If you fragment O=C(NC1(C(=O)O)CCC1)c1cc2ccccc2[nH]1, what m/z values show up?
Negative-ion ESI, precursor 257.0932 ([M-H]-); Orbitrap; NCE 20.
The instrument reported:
213.1028; 100 <C13H13N2O-> / 257.0927; 67 <C14H13N2O3-> / 185.0715; 25 <C11H9N2O-> / 116.0502; 18 <C8H6N-> / 159.0559; 4 <C9H7N2O-> / 41.9981; 2 <CNO-> / 229.0613; 2 <C12H9N2O3-> / 239.0822; 2 <C14H11N2O2->
